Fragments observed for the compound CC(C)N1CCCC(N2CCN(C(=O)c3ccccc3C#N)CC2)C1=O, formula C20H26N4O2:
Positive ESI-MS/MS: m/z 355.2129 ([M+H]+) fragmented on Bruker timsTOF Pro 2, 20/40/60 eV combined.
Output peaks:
**above 30% of base peak** 112.113,130.029,268.145,355.214
**5-30%** 70.065,102.034,199.087
**below 5%** 114.128,138.116,173.072,270.157,327.218
CCS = 187.9
